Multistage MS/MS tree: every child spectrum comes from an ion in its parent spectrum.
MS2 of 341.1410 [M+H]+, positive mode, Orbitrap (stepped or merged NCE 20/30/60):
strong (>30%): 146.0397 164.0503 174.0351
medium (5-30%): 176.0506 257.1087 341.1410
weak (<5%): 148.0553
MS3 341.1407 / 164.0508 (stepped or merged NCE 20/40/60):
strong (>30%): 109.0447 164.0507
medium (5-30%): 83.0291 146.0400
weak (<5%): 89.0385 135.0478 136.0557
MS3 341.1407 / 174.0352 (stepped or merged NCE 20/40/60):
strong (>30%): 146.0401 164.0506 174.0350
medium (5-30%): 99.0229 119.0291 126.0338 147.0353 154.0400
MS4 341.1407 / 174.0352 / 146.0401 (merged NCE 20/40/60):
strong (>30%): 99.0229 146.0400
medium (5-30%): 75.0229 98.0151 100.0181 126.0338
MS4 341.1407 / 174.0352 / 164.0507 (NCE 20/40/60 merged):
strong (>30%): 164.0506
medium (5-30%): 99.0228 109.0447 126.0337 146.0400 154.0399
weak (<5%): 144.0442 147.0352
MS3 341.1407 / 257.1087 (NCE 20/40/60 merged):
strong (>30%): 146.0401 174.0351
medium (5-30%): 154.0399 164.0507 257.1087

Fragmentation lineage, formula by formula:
C18H18FN4O2+, minus C8H13N3O gives C10H5FNO+, minus CO gives C9H5FN+
C18H18FN4O2+, minus C3H4N2O gives C15H14FN2O+
Question: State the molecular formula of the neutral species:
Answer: C18H17FN4O2
Question: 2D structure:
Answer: Cc1nc(C2CCCCN2C(=O)c2cnc3ccc(F)cc3c2)no1
